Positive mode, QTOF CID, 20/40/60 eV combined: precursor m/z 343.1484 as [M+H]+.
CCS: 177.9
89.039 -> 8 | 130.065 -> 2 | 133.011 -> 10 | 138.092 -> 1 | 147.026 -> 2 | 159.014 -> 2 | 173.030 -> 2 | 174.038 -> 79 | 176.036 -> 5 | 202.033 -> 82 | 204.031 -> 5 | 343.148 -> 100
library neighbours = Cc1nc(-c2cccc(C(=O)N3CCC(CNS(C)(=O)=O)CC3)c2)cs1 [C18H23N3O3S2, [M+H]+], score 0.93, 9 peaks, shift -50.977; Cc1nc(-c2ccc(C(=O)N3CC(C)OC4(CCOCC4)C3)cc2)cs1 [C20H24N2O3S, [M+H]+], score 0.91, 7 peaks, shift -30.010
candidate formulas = C19H22N2O2S (+2.7 ppm), C16H20F2N2O4 (+5.9 ppm), C12H22F3N4O2P (-6.2 ppm), C13H22ClF3N4O (-6.7 ppm); 66 CHNOPSFCl formulas within 10 ppm
formula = C19H22N2O2S
smiles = Cc1nc(-c2cccc(C(=O)N3CCC4(CCCOC4)C3)c2)cs1
